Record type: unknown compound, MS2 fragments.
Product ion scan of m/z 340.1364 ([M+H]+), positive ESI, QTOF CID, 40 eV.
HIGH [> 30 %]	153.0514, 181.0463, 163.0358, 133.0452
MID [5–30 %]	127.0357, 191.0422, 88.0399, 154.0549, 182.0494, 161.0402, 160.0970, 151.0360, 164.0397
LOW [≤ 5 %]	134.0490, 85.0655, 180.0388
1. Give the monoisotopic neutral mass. 339.1282
2. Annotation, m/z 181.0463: C10H7F2O+
3. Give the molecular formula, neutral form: C17H19F2NO4
4. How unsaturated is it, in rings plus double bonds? 8
5. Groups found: carboxylic acid, amide, benzene ring, aryl fluoride
6. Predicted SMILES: O=C(O)CN(C(=O)C1CC1c1ccc(F)cc1F)C1CCOCC1
7. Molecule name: 2-{1-[2-(2,4-difluorophenyl)cyclopropyl]-N-(oxan-4-yl)formamido}acetic acid
